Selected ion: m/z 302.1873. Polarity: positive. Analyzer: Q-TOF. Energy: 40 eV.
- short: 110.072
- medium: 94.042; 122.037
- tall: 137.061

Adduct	[M+H]+
Neutral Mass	301.1790
Precursor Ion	C17H24N3O2+
Fragments	137.061 C8H9O2+
Formula	C17H23N3O2
Rdbe	8
Groups	phenol; methoxy; aniline nitrogen; benzene ring; pyrazole
Smiles	C1CCC(n2ncc(NCc3ccc(OC)c(O)c3)c2C)C1
